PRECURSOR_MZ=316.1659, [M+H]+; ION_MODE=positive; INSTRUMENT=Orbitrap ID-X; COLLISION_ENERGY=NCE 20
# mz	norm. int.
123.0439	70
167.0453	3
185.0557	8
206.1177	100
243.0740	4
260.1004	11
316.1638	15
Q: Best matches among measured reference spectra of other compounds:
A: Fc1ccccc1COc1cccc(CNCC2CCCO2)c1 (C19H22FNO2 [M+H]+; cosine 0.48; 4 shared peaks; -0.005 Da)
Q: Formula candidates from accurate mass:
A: C9H23ClFN7O2 (+0.1 ppm), C17H21N3O3 (+1.1 ppm), C14H25ClF3NO (+3.0 ppm), C15H26NO4P (-4.2 ppm), C16H26ClNO3 (-4.8 ppm); 17 CHNOPSFCl formulas within 5 ppm
Q: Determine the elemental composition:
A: C17H21N3O3
Q: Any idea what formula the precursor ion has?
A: C17H22N3O3+
Q: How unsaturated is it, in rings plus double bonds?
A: 9
Q: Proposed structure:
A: Cc1ccc(OC2CCCN(C(=O)c3cc(C)oc3C)C2)nn1
